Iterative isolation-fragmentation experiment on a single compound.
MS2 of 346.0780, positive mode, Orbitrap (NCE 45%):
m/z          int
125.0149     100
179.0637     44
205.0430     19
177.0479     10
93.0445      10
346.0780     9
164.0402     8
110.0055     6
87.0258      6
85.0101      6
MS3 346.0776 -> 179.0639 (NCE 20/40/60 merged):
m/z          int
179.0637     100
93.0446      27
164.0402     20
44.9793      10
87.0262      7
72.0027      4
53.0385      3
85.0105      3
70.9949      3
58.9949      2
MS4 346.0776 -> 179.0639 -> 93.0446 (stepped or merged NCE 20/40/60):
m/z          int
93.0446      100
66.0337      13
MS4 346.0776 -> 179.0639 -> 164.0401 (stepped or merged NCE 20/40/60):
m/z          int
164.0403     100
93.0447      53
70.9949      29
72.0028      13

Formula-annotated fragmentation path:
C17H17ClN3OS+ -(C8H6ClNO)-> C9H11N2S+ -(CH3)-> C8H8N2S+
Fragmented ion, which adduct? [M+H]+. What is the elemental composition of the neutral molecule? C17H16ClN3OS. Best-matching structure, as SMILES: c1(Cl)ccccc1CNC(=O)c1sc(-n2cccc2)nc1CC.
